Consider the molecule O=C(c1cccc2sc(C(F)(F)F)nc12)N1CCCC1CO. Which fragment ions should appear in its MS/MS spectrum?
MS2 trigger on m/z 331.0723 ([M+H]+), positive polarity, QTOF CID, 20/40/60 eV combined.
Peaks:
84.082: 221 [C5H10N+]; 106.996: 62; 132.999: 190; 201.994: 372 [C8H3F3NS+]; 229.990: 1000 [C9H3F3NOS+]; 313.063: 314 [C14H12F3N2OS+]; 331.073: 129 [C14H14F3N2O2S+]
